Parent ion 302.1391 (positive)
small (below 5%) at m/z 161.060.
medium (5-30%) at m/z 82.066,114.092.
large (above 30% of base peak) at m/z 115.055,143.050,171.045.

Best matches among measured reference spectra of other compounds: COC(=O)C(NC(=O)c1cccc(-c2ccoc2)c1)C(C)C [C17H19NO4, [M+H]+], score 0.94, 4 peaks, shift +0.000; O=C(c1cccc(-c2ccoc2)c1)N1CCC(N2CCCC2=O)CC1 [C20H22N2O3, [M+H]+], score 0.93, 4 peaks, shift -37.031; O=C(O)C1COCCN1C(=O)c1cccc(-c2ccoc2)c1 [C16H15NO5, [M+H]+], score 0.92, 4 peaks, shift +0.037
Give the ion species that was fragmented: [M+H]+
Assigned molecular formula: C17H19NO4
What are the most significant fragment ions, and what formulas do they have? 171.045 C11H7O2+; 143.050 C10H7O+; 115.055 C9H7+
Translate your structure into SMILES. COC1CC(CO)N(C(=O)c2cccc(-c3ccoc3)c2)C1
Instrument: Bruker timsTOF Pro 2
Energy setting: 40 eV
CCS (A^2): 173.6
